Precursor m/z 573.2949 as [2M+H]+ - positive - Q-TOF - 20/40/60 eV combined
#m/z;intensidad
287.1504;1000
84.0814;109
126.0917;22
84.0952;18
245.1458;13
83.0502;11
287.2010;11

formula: C15H18N4O2
smiles: n1oc(C2(C)CCN(C(C)=O)C2)nc1-c1ccc(C)nc1
name: 1-{3-methyl-3-[3-(6-methylpyridin-3-yl)-1,2,4-oxadiazol-5-yl]pyrrolidin-1-yl}ethan-1-one
